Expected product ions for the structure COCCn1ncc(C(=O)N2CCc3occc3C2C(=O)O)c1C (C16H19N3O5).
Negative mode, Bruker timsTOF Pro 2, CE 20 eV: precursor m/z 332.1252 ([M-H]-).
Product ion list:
strong (>30%): 288.136 [C15H18N3O3-]
medium (5-30%): 139.088 [C7H11N2O-] 107.062 [C6H7N2-]
weak (<5%): 332.125 [C16H18N3O5-] 256.109 [C14H14N3O2-] 182.092
